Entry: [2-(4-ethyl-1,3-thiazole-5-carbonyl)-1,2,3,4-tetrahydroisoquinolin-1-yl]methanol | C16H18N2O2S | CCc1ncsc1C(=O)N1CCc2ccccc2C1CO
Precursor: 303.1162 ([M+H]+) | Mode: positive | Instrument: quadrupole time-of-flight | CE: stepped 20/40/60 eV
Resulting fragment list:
(303.1163,100), (114.0374,24), (132.0812,24), (140.0169,19)
(119.0858,13), (112.0218,11), (129.0701,9), (91.0543,8)
(117.0702,7), (99.0139,7), (85.0106,7)
